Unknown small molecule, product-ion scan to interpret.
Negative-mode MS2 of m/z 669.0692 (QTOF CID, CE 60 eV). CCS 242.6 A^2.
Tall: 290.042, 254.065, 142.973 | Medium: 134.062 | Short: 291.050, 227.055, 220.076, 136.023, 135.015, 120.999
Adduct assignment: [2M-H]-
Mass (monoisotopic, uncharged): 335.0383
Proposed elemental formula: C16H14ClNO3S
How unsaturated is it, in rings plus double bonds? 10
Propose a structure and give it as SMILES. C(=O)(O)Cc1cccc(C(=O)N2CCc3sc(Cl)cc3C2)c1
